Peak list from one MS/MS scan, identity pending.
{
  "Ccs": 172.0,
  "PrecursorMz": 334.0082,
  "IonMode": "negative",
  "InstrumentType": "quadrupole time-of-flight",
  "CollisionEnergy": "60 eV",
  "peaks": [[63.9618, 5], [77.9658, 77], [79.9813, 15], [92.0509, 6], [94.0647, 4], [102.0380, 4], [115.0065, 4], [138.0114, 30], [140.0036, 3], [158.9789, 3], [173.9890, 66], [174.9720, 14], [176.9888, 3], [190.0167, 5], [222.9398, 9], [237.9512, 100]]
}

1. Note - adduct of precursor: [M-H]-
2. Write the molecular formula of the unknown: C13H15Cl2NO3S
3. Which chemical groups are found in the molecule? alcohol; sulfonamide; benzene ring; aryl chloride
4. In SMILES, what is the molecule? c1(Cl)cc(S(=O)(=O)NC2C=CC(CO)C2)cc(Cl)c1C
5. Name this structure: 3,5-dichloro-N-[(1S,4R)-4-(hydroxymethyl)cyclopent-2-en-1-yl]-4-methylbenzene-1-sulfonamide
